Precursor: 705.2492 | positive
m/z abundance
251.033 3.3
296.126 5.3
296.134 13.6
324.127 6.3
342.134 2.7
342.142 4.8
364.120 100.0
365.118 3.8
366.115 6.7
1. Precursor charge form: [2M+Na]+
2. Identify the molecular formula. C16H23NO5S
3. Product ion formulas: 364.120 C16H23NNaO5S+
4. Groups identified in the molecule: carboxylic acid; amide; sulfone; benzene ring
5. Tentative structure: CCS(=O)(=O)c1cccc(CC(=O)NC(CC(C)C)C(=O)O)c1
6. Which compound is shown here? (2R)-2-{2-[3-(ethanesulfonyl)phenyl]acetamido}-4-methylpentanoic acid
7. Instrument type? Bruker timsTOF Pro 2
8. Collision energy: 40 eV
9. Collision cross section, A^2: 256.6
